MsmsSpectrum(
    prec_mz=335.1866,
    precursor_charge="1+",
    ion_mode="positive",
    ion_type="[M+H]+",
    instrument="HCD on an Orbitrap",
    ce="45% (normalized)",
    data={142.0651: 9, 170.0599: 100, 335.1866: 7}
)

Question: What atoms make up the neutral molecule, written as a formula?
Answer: C20H22N4O
Question: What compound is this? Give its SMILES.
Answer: Cn1cncc1C1CCN(C(=O)c2ccc(-n3cccc3)cc2)CC1
